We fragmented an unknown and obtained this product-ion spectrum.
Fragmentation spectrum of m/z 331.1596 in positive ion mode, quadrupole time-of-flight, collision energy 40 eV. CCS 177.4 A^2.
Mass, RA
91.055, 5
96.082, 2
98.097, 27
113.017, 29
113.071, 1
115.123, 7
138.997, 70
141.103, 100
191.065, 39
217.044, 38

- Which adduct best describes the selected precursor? [M+H]+
- neutral_monoisotopic_mass: 330.1514
- What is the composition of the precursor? C17H23N4OS+
- Fragmentation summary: 217.044 C11H9N2OS+; 191.065 C10H11N2S+; 141.103 C7H13N2O+; 138.997 C5H3N2OS+; 113.017 C4H5N2S+
- Interpret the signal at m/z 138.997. C5H3N2OS+
- Which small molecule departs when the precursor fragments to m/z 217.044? C6H14N2
- Structurally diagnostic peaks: 91.055 = benzyl/tropylium
- Which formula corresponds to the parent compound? C17H22N4OS
- Equivalents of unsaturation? 9
- Functional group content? tertiary amine, urea, benzene ring, piperidine, thiazole
- Structure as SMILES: CN1CCC(NC(=O)Nc2nc(Cc3ccccc3)cs2)CC1
- Name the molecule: 3-(4-benzyl-1,3-thiazol-2-yl)-1-(1-methylpiperidin-4-yl)urea
